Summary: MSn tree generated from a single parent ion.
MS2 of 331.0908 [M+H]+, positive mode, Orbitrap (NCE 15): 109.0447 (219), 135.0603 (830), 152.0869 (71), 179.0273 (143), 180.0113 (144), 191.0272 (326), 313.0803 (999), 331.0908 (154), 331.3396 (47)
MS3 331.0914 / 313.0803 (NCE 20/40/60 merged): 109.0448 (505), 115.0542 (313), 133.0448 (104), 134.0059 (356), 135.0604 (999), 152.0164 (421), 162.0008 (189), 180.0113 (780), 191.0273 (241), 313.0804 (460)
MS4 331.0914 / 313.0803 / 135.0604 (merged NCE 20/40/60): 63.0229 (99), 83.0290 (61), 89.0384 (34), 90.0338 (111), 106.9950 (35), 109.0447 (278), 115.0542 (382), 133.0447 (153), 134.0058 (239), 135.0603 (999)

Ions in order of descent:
C17H16FN2O2S+, minus H2O gives C17H14FN2OS+, minus C8H6N2OS gives C9H8F+
Formula	C17H15FN2O2S
Smiles	O=C(NCC(CO)c1ccc(F)cc1)c1nsc2ccccc12
